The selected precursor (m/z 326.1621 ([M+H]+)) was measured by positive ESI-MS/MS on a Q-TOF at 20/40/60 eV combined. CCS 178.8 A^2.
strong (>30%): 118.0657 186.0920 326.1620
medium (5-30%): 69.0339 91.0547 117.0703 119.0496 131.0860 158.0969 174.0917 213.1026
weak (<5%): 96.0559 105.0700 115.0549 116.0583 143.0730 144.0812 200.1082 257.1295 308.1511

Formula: C17H19N5O2
Rdbe: 11
Smiles: Cc1ccc(-c2nc(CCNC(=O)C(C)n3cncn3)co2)cc1
